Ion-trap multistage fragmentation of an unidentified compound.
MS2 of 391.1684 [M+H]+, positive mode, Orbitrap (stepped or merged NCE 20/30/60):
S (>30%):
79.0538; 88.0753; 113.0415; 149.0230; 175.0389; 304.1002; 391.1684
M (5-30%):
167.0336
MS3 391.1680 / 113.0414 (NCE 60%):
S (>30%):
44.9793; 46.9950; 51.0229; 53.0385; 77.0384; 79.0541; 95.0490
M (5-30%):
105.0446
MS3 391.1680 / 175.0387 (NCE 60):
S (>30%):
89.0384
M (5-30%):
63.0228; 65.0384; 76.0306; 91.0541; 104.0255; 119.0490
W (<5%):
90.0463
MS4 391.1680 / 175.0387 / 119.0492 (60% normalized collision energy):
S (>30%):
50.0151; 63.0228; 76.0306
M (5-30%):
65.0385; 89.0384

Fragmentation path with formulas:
C20H27N2O4S+, minus C14H18N2O4 gives C6H9S+
C20H27N2O4S+, minus C10H20N2OS gives C10H7O3+, minus C2O2 gives C8H7O+
Formula	C20H26N2O4S
Smiles	COc1cccc2cc(C(=O)NCC3(N4CCOCC4)CCSCC3)oc12
